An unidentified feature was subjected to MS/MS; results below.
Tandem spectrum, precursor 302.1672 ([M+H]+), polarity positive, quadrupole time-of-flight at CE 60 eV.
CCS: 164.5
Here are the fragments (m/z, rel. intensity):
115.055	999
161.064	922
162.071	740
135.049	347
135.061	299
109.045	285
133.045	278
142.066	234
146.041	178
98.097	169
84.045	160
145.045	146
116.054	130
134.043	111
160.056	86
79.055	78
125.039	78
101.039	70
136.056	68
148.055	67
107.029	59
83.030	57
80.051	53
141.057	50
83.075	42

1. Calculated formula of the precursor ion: C17H21FN3O+
2. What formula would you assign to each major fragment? 162.071 C10H9FN+, 161.064 C10H8FN+, 135.049 C8H6FN+
3. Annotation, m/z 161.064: C10H8FN+
4. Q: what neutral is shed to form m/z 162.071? C7H12N2O
5. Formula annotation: C17H20FN3O
6. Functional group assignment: urea, benzene ring, indole, aryl fluoride
7. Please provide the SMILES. N(CCc1c[nH]c2ccc(F)cc12)C(=O)N(CC=C)C1CC1
8. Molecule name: 3-cyclopropyl-1-[2-(5-fluoro-1H-indol-3-yl)ethyl]-3-(prop-2-en-1-yl)urea
